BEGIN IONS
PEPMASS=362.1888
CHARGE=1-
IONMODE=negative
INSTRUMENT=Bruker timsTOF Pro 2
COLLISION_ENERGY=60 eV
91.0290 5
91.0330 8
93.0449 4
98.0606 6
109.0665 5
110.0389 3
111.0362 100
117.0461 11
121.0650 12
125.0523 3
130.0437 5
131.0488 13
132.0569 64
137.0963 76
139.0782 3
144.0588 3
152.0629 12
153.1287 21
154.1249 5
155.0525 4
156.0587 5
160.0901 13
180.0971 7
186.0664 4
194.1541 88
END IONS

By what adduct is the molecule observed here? [M-H]-. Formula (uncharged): C19H26FN3O3. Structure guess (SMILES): O=C(O)CC1(CC(=O)NC2CCN(c3ncccc3F)C2)CCCCC1.
